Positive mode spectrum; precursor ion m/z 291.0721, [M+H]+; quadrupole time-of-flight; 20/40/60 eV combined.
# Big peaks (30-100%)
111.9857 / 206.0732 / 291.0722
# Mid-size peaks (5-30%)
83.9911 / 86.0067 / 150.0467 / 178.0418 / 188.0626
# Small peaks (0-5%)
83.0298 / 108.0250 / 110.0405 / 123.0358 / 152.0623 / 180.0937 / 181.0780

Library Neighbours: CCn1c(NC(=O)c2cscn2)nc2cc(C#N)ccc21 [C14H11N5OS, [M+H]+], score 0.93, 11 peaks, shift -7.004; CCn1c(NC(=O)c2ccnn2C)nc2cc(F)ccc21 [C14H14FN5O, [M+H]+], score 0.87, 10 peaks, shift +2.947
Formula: C13H11FN4OS
Fragments: 206.0732 C10H9FN3O+, 188.0626 C10H7FN3+, 178.0418 C8H5FN3O+, 150.0467 C7H5FN3+, 111.9857 C4H2NOS+
Groups: amide; benzene ring; imidazole; thiazole; aryl fluoride
Smiles: CCn1c(NC(=O)c2cscn2)nc2cc(F)ccc21
